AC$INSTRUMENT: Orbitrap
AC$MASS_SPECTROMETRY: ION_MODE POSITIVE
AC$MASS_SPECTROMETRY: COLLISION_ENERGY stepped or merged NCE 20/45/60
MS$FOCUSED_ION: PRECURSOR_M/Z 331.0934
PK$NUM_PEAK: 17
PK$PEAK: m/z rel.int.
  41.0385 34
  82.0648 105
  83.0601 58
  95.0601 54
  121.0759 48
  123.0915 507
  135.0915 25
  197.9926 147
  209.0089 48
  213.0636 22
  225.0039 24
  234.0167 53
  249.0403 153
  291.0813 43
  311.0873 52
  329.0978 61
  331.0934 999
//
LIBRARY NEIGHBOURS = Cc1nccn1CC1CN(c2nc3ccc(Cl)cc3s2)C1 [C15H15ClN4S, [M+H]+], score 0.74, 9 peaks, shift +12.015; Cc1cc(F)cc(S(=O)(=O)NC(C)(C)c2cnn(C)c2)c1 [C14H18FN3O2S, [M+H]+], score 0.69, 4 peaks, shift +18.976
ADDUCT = [M+H]+
CANDIDATE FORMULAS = C14H14ClF3N4 (+0.7 ppm), C9H20ClFN6S2 (-0.7 ppm), C12H11ClN10 (+1.4 ppm), C14H11FN6O3 (-4.7 ppm); 41 CHNOPSFCl formulas within 5 ppm
FORMULA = C14H14ClF3N4
FRAGMENTS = 249.0403 C10H9ClF3N2+, 197.9926 C9H3ClF2N+, 123.0915 C7H11N2+, 95.0601 C5H7N2+, 83.0601 C4H7N2+
SMILES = Cc1nccn1CC1CN(c2ncc(C(F)(F)F)cc2Cl)C1
